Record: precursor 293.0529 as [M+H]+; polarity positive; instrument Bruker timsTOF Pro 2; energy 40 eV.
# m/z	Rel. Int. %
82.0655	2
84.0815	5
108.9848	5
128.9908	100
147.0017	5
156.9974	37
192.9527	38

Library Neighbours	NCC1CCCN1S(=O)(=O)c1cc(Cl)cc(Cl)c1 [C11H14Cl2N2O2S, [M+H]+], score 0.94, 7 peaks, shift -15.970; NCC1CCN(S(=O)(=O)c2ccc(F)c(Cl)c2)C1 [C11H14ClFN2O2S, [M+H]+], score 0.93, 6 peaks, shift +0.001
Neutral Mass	292.0449
Formula	C11H14ClFN2O2S
Fragments	192.9527 C6H3ClFO2S+, 128.9908 C6H3ClF+, 84.0815 C5H10N+
Smiles	NCC1CCCN1S(=O)(=O)c1ccc(F)c(Cl)c1
Name	1-[1-(3-chloro-4-fluorobenzenesulfonyl)pyrrolidin-2-yl]methanamine
